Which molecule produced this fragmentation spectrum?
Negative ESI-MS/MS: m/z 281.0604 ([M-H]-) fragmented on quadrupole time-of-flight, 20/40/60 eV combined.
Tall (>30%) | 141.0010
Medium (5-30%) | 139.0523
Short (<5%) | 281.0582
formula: C12H14N2O4S
smiles: COC(=O)c1ccc(C(=O)NC2CCC(=O)NC2)s1
